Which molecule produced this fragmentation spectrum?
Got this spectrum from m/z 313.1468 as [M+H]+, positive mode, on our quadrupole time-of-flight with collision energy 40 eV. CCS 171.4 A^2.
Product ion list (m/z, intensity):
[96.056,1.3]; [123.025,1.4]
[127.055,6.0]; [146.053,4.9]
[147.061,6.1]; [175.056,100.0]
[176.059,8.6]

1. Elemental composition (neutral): C17H17FN4O
2. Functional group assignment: secondary amine, benzene ring, furan, aryl fluoride
3. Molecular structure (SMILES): o1c(CNC2CCc3ncnn3C2)ccc1-c1ccc(F)cc1
